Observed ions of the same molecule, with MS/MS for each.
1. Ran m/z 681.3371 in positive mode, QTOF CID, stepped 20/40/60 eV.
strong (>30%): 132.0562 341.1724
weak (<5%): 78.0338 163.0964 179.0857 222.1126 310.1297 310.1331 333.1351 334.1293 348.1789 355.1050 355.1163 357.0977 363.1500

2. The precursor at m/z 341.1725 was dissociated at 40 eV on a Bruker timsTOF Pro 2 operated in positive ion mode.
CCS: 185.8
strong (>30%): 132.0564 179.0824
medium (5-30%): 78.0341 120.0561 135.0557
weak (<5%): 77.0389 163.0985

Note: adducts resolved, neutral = 340.1649 from 681.3371 as [2M+H]+; 340.1652 from 341.1725 as [M+H]+.
{"formula": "C17H20N6O2", "fragments": "from the [2M+H]+ precursor, 341.1724 C17H21N6O2+, 132.0562 C7H6N3+", "smiles": "CC1Cc2c(C(=O)N(C)Cc3nnc4ccccn34)n[nH]c2C(C)O1"}
